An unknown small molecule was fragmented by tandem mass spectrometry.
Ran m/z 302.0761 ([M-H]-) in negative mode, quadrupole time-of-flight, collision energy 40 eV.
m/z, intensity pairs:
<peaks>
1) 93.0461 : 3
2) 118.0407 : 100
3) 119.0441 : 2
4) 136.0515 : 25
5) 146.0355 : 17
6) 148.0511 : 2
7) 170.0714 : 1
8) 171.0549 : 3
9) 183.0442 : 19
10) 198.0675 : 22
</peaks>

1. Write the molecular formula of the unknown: C12H12F3N3O3
2. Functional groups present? carboxylic acid, amide, pyridine, pyrrolidine, trifluoromethyl
3. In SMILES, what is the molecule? Nc1ccncc1C(=O)N1CC(C(=O)O)C(C(F)(F)F)C1
4. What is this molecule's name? (3S,4S)-1-(4-aminopyridine-3-carbonyl)-4-(trifluoromethyl)pyrrolidine-3-carboxylic acid
